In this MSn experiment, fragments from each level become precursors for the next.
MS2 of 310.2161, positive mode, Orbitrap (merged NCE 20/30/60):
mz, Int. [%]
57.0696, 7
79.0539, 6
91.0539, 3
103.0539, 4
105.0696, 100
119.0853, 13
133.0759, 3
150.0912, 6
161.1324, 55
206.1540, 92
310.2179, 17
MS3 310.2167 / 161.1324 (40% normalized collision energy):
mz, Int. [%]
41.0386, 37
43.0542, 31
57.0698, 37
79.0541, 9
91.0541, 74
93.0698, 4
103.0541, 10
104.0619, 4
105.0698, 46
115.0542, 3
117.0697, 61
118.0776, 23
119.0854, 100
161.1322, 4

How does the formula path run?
C21H28NO+, minus C9H11NO gives C12H17+
ADDUCT	[M+H]+
FORMULA	C21H27NO
SMILES	CC(C)Cc1ccc(C(C)C(=O)NC(C)c2ccccc2)cc1
